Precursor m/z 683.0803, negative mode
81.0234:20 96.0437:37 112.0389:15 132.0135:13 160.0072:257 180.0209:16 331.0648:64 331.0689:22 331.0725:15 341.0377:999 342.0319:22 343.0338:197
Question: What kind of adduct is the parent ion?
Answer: [2M-H]-
Question: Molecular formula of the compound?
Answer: C14H15ClN2O4S
Question: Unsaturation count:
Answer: 8
Question: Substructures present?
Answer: amide; sulfonamide; benzene ring; furan; aryl chloride
Question: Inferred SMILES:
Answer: CNS(=O)(=O)c1ccc(C(=O)NC(C)c2ccc(Cl)cc2)o1
Question: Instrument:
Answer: Bruker timsTOF Pro 2
Question: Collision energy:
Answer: 40 eV
Question: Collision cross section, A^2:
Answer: 241.1
